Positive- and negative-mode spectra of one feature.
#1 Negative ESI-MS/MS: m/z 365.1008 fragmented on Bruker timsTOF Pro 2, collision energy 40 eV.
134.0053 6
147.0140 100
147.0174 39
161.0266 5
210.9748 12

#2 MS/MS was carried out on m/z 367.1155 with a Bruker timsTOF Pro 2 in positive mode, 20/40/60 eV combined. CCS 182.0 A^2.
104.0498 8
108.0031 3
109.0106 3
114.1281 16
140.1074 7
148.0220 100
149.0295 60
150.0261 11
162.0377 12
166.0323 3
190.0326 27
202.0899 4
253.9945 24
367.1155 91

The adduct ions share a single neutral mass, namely 366.1081 from 365.1008 as [M-H]-, 366.1082 from 367.1155 as [M+H]+.
Formula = C17H22N2O3S2
Fragments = from the [M+H]+ precursor, 253.9945 C10H8NO3S2+, 149.0295 C8H7NS+, 148.0220 C8H6NS+, 140.1074 C8H14NO+, 114.1281 C7H16N+
Smiles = O=C(CS(=O)(=O)Cc1nc2ccccc2s1)N1CCCCCCC1
